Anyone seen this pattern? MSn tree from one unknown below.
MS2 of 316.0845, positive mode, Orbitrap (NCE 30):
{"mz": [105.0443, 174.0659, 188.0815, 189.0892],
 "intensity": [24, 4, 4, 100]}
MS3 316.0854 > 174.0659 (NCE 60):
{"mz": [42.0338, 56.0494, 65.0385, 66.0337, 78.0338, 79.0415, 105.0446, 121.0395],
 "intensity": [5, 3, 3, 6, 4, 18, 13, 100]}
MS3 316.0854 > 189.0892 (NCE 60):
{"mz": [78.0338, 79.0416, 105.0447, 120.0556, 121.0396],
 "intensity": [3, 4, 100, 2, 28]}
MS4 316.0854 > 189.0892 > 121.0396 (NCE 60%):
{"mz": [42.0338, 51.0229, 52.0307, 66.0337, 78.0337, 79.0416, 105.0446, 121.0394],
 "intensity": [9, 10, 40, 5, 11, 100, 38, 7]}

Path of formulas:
C16H15ClN3O2+ -(C7H7ClO)-> C9H8N3O+
C16H15ClN3O2+ -(C6H4ClO)-> C10H11N3O+
ADDUCT: [M+H]+
FORMULA: C16H14ClN3O2
SMILES: CC(C)(Oc1ccc(Cl)cc1)c1nc(-c2ccncc2)no1
